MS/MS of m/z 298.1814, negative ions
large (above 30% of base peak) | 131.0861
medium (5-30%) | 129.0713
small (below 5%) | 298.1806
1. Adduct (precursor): [M-H]-
2. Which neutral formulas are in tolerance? C19H25NO2 (+0.5 ppm), C14H28F3NS (-2.6 ppm), C15H21N7 (+9.5 ppm); 14 CHNOPSFCl formulas within 10 ppm
3. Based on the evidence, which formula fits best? C19H25NO2
4. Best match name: rac-(3R,4S)-1-({bicyclo[3.1.0]hexan-3-yl}methyl)-4-(4-methylphenyl)pyrrolidine-3-carboxylic acid
5. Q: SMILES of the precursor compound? Cc1ccc(C2CN(CC3CC4CC4C3)CC2C(=O)O)cc1
6. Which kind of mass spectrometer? Bruker timsTOF Pro 2
7. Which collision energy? 40 eV
8. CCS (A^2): 186.8
